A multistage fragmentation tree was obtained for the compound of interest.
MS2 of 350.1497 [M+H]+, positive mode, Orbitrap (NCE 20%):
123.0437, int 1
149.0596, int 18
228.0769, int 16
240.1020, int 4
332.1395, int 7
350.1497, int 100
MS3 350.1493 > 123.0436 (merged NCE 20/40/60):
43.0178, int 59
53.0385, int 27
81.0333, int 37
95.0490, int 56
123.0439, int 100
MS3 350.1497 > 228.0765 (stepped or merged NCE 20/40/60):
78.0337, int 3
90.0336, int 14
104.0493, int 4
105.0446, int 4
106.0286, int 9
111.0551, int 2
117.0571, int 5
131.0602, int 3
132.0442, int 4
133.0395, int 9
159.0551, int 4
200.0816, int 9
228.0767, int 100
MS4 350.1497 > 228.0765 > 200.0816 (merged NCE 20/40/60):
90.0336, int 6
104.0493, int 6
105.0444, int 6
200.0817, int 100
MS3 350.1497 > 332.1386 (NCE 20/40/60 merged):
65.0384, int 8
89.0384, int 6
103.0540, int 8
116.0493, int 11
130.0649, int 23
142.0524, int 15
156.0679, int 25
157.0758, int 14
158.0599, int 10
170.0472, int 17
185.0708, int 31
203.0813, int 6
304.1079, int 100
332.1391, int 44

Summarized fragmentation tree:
C20H20N3O3+ -(C13H13N3O)-> C7H7O2+
C20H20N3O3+ -(C8H10O)-> C12H10N3O2+ -(CO)-> C11H10N3O+
C20H20N3O3+ -(H2O)-> C20H18N3O2+
FORMULA	C20H19N3O3
SMILES	Cc1ccc(Oc2ccc(NC(=O)c3ccc(OCC)cc3)cc2)nn1
